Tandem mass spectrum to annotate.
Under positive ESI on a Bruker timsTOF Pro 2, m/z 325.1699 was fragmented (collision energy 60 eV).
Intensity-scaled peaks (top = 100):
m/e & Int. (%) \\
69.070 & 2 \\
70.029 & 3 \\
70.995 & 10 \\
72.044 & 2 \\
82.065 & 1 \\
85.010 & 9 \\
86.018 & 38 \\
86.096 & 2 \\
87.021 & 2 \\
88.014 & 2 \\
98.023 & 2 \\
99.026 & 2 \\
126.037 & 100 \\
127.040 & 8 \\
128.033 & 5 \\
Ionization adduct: [M+H]+
Formula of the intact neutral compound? C15H24N4O2S
Which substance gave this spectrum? N-cyclopentyl-3-({[(4,5-dimethyl-1,3-thiazol-2-yl)methyl]carbamoyl}amino)propanamide
Report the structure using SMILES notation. Cc1nc(CNC(=O)NCCC(=O)NC2CCCC2)sc1C
